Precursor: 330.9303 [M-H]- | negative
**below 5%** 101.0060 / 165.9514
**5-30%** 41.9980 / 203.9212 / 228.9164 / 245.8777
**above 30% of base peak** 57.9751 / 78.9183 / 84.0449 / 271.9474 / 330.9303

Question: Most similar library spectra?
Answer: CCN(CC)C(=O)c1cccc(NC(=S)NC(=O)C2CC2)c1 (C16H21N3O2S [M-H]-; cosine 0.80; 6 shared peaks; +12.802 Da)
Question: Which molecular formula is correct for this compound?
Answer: C11H10BrClN2OS
Question: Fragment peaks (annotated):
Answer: 84.0449 C4H6NO-, 78.9183 Br-, 57.9751 CNS-
Question: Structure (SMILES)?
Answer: O=C(NC(=S)Nc1ccc(Br)c(Cl)c1)C1CC1
Question: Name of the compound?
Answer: N-[(4-bromo-3-chlorophenyl)carbamothioyl]cyclopropanecarboxamide
Question: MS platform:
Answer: Orbitrap ID-X
Question: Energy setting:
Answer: merged NCE 15/20/30/60
